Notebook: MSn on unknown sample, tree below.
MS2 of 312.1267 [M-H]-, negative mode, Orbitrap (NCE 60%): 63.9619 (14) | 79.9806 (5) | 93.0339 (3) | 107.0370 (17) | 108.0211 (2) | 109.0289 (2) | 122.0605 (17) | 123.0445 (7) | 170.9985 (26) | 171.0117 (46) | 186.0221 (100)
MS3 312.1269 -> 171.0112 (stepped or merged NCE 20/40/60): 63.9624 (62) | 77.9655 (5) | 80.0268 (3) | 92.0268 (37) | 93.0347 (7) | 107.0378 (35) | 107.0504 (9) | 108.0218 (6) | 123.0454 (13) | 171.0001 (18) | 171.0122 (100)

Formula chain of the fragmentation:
C15H22NO4S- -(C8H15NO)-> C7H7O3S-
formula	C15H23NO4S
smiles	COc1cccc(S(=O)(=O)NCC(O)C2CCCCC2)c1
